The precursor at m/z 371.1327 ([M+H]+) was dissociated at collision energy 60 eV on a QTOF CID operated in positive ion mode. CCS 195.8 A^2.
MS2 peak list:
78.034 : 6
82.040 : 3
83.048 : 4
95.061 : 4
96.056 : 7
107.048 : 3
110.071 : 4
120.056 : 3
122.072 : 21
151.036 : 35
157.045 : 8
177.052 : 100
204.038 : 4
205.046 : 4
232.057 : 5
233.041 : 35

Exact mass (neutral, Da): 370.1241. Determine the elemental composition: C19H16F2N4O2. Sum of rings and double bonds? 13. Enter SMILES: O=C(NC1CCc2ncnn2C1)c1ccc(Oc2ccc(F)c(F)c2)cc1.
